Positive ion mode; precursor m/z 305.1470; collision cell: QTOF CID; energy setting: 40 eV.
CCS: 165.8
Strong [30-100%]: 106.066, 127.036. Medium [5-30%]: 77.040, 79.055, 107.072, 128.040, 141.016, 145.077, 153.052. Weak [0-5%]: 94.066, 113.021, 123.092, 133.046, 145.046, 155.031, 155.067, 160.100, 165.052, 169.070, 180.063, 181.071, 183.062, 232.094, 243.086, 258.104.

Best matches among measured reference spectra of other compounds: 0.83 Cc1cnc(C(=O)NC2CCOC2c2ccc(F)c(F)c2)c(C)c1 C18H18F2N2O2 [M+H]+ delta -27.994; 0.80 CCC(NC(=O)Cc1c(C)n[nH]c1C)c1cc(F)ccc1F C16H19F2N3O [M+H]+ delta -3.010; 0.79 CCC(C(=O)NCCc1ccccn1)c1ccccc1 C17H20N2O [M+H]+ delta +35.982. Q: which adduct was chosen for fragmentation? [M+H]+. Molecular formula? C17H18F2N2O. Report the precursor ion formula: C17H19F2N2O+. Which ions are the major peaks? 183.062 C10H9F2O+; 169.070 C9H9F2N+; 165.052 C10H7F2+; 155.031 C8H5F2O+; 153.052 C9H7F2+; 141.016 C7H3F2O+; 127.036 C7H5F2+. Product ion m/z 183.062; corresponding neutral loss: C7H10N2. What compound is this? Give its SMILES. Cc1ccc(CNC2CCOC2c2ccc(F)c(F)c2)nc1.
